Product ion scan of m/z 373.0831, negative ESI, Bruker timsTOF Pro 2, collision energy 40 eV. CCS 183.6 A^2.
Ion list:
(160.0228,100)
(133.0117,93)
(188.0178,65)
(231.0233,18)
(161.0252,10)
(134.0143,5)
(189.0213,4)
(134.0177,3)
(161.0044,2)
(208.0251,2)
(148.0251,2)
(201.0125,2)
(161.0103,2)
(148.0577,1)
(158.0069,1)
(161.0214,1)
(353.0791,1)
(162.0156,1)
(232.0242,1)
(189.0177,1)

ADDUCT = [M-H]-
FORMULA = C19H16F2N2O2S
SMILES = O=C(Cn1c(-c2ccccc2F)csc1=O)NCCc1ccc(F)cc1
